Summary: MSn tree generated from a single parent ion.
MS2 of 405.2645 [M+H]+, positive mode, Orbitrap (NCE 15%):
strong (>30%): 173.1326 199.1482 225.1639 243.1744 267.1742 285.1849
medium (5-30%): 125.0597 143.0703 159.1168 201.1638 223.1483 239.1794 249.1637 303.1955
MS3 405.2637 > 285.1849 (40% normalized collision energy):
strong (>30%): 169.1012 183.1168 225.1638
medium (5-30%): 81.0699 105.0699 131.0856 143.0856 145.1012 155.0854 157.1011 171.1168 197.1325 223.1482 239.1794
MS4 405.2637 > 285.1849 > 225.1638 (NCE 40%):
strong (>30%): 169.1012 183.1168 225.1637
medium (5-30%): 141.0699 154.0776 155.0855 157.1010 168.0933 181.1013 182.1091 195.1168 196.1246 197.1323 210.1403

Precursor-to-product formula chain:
C24H37O5+ -(C5H12O3)-> C19H25O2+ -(C2H4O2)-> C17H21+
FORMULA: C24H36O5
CLASS: Lactones / Delta valerolactones
SMILES: CCC(C)C(=O)OC1CC(C)C=C2C=CC(C)C(CCC3CC(O)CC(=O)O3)C21
NAME: lovastatin
REPORTED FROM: Aspergillus terreus, Monascus ruber, Monascus purpureus, Monascus pilosus and 1 more
